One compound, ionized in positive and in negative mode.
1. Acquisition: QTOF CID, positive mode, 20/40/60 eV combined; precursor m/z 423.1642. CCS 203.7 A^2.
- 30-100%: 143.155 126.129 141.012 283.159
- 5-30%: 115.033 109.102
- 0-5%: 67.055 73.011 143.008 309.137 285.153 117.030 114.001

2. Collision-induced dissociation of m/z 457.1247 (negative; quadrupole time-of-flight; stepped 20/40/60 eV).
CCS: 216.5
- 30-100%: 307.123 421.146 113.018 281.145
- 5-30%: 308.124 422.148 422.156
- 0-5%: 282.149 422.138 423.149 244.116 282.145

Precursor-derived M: 422.1569 from 423.1642 as [M+H]+, 422.1553 from 457.1247 as [M+Cl]-.
Question: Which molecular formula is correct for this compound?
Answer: C18H26N6O2S2
Question: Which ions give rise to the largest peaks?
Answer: from the [M+Cl]- precursor, 422.156 C18H26N6O2S2-; 421.146 C18H25N6O2S2-; 307.123 C14H19N4O2S-; 281.145 C13H21N4OS-; 113.018 C4H5N2S-
Question: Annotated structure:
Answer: Cc1cnc(NC(=O)NCC2CCCC(CNC(=O)Nc3ncc(C)s3)C2)s1
